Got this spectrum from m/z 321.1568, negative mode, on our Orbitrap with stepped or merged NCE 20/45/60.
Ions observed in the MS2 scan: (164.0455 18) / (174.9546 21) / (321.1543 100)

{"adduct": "[M-H]-", "formula": "C15H22N4O4", "smiles": "C(CO)(NC(=O)CCc1c(C)[nH]c2cc(=O)[nH]n2c1=O)C(C)C"}
